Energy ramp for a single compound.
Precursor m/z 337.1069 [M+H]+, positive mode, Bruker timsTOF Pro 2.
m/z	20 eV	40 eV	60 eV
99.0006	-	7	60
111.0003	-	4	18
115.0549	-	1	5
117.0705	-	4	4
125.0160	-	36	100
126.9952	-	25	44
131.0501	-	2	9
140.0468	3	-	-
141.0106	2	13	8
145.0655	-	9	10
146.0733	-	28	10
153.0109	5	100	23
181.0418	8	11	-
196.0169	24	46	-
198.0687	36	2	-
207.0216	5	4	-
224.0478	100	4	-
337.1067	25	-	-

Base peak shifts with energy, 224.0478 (C11H11ClNO2+) first, then 125.0160 (C7H6Cl+) at the top of the ramp.
{"fragments": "224.0478 C11H11ClNO2+, 198.0687 C10H13ClNO+, 196.0169 C9H7ClNO2+, 181.0418 C10H10ClO+, 153.0109 C8H6ClO+, 141.0106 C7H6ClO+, 126.9952 C6H4ClO+, 125.0160 C7H6Cl+", "formula": "C15H17ClN4O3", "smiles": "Cc1nc(CNC(=O)N2CCC(Oc3ccc(Cl)cc3)C2)no1"}
